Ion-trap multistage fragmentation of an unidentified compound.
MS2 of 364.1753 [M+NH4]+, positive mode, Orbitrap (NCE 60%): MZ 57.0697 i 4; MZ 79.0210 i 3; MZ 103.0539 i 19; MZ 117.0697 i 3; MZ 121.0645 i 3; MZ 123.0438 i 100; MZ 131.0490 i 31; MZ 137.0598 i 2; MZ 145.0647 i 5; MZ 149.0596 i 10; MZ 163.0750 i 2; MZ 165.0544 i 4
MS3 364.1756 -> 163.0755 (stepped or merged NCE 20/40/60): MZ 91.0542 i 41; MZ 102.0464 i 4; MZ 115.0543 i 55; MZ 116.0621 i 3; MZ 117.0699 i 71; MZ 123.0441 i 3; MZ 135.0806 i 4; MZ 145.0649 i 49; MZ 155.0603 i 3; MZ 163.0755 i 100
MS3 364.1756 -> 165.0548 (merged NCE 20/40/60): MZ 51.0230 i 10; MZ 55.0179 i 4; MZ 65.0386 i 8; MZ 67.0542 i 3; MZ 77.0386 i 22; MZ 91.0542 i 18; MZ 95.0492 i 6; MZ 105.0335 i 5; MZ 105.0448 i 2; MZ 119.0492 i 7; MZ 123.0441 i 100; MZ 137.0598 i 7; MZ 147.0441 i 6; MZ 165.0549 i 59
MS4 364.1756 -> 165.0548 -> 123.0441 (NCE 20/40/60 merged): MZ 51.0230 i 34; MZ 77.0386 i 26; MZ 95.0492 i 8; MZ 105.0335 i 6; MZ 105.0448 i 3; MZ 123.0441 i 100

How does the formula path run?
C19H26NO6+ -(C9H15NO4)-> C10H11O2+
C19H26NO6+ -(C10H17NO3)-> C9H9O3+ -(C2H2O)-> C7H7O2+
- Formula: C19H22O6
- In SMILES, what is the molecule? O=C(CCc1ccc(O)c(O)c1)CCC(O)Cc1ccc(O)c(O)c1
